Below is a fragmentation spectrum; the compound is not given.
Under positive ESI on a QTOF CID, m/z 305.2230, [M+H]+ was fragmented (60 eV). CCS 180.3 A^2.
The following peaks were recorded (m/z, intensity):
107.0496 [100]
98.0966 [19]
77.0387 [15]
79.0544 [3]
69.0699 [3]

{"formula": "C18H28N2O2", "smiles": "CCCOc1ccc(CCC(=O)N2CCC(N)CC2C)cc1"}
